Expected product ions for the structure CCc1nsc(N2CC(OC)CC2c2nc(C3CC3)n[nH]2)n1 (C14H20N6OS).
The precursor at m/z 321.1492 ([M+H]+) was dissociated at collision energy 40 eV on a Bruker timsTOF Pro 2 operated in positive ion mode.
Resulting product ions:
Major (above 30% of base peak)	99.002; 136.087; 160.088; 180.059; 186.070
Moderate (5-30%)	72.045; 78.035; 88.022; 89.006; 110.072; 125.017; 130.044; 131.028; 133.077; 212.086; 321.150
